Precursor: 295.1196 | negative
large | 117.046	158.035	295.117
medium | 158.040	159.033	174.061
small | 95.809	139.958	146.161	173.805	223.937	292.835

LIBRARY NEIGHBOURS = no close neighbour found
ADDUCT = [M-H]-
CANDIDATE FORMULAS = C16H16N4O2 (-1.5 ppm), C12H12N10 (+7.6 ppm), C15H21ClN2O2 (-7.7 ppm); 28 CHNOPSFCl formulas within 10 ppm
FORMULA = C16H16N4O2
PRECURSOR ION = C16H15N4O2-
SMILES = CC(=O)Nc1ccc(-c2noc(C3(C#N)CCCC3)n2)cc1
INSTRUMENT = Bruker timsTOF Pro 2
COLLISION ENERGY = stepped 20/40/60 eV
CCS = 205.4
